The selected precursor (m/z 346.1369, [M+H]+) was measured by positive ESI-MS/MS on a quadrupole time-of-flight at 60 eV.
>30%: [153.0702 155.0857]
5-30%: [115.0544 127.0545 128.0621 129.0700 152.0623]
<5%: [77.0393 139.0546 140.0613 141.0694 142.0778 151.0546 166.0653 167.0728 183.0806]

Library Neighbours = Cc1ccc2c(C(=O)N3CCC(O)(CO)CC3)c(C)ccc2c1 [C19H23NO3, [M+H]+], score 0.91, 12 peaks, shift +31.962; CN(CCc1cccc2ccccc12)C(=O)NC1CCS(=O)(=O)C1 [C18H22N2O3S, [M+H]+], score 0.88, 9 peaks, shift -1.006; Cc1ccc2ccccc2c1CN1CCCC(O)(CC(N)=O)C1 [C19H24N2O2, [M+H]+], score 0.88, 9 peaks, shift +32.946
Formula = C18H17F2N3O2
Groups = amide; benzene ring
Smiles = Cc1ccc2c(C(=O)NC(C)c3noc(C(F)F)n3)c(C)ccc2c1
